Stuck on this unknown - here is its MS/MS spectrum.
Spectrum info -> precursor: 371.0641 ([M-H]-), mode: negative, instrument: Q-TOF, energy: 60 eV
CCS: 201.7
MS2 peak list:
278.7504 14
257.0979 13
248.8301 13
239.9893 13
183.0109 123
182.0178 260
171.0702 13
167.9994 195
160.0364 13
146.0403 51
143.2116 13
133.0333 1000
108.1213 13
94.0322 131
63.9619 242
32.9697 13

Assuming [M-H]-, what neutral mass results? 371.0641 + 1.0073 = 372.0714 Da.
Formula: C16H18ClFN2O3S, +0.8 ppm, RDBE 8 (one of 173 candidates at 10 ppm).
Top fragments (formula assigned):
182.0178 C9H6ClFN-, loss of C7H11NO3S
146.0403 C9H5FN-, loss of C7H12ClNO3S
133.0333 C5H9O2S-, loss of C11H8ClFN2O
63.9619 O2S-, loss of C16H17ClFN2O
The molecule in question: N-[2-(5-chloro-6-fluoro-1H-indol-3-yl)ethyl]-1,1-dioxo-1lambda6-thiane-3-carboxamide (C16H18ClFN2O3S), SMILES O=S1(=O)CCCC(C(=O)NCCc2c[nH]c3cc(F)c(Cl)cc23)C1.
Stereochemistry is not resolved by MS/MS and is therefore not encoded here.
